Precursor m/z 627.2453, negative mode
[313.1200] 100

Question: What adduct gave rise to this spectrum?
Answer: [2M-H]-
Question: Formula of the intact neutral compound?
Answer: C17H18N2O4
Question: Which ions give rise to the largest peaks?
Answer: 313.1200 C17H17N2O4-
Question: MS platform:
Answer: Bruker timsTOF Pro 2
Question: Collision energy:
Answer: 20 eV
Question: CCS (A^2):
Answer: 243.9
